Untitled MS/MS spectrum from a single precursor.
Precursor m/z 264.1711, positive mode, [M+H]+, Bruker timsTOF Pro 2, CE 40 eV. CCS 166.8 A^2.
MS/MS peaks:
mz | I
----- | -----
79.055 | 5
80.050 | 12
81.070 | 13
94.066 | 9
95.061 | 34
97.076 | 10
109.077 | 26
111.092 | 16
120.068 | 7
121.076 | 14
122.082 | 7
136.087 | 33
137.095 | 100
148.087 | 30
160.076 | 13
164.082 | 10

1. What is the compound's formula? C14H21N3O2
2. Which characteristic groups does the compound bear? amide; alcohol; pyrimidine
3. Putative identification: 2-cyclobutyl-N-[(2,6-dimethylpyrimidin-4-yl)methyl]-2-hydroxypropanamide
4. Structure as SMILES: n1c(C)cc(CNC(=O)C(C)(O)C2CCC2)nc1C
